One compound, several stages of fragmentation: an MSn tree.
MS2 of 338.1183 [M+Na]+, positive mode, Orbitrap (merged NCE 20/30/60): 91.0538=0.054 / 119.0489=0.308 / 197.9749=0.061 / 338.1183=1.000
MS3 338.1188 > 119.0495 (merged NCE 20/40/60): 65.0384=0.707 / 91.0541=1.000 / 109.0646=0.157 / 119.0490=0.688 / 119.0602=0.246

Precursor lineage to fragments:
C18H21NNaO2S+ -(C10H14NNaOS)-> C8H7O+
FORMULA	C18H21NO2S
SMILES	O(CC(=O)N1CCC(c2ccsc2)CC1)c1ccccc1C
